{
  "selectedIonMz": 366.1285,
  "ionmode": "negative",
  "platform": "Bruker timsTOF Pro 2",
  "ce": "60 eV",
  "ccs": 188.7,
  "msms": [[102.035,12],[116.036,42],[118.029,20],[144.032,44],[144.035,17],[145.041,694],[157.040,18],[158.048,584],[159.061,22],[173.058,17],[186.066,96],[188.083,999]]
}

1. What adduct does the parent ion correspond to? [M-H]-
2. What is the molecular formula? C20H21N3O2S
3. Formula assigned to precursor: C20H20N3O2S-
4. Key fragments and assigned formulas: 188.083 C10H10N3O-, 158.048 C9H6N2O-, 145.041 C8H5N2O-
5. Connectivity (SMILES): CN(Cc1nc2ccccc2c(=O)[nH]1)C(=O)CSCCc1ccccc1
